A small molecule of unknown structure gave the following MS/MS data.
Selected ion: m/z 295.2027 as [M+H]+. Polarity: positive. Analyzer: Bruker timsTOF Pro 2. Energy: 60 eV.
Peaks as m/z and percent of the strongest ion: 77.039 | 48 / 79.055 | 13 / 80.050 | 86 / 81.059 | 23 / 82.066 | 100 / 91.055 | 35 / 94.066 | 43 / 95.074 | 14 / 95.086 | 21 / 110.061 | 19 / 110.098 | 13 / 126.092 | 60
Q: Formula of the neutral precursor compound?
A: C16H26N2O3
Q: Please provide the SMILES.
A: CCc1noc(CC)c1CNC(=O)C1CCCOC1CC
